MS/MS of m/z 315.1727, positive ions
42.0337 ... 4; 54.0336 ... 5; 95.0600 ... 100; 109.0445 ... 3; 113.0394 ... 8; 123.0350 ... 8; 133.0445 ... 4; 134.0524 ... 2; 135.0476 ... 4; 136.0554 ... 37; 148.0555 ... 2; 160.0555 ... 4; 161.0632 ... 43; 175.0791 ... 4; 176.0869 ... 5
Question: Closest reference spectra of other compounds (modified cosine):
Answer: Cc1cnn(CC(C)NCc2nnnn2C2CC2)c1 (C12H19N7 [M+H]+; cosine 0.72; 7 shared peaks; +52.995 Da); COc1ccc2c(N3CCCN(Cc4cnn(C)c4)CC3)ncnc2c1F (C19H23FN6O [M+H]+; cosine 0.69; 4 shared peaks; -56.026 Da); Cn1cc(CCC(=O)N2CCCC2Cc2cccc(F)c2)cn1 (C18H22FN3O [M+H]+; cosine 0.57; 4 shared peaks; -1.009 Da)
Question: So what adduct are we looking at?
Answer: [M+H]+
Question: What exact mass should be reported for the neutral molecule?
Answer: 314.1655
Question: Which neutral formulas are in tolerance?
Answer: C16H19FN6 (-0.3 ppm), C18H22F4 (-1.1 ppm), C15H23FN2O4 (+3.9 ppm); 18 CHNOPSFCl formulas within 5 ppm
Question: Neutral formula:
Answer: C16H19FN6
Question: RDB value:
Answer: 10
Question: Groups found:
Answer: secondary amine, benzene ring, pyrazole, aryl fluoride
Question: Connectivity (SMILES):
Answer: Cc1c(C(C)NCc2cnn(C)c2)nnn1-c1ccc(F)cc1
Question: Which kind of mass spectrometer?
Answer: Orbitrap ID-X
Question: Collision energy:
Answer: 60% (normalized)
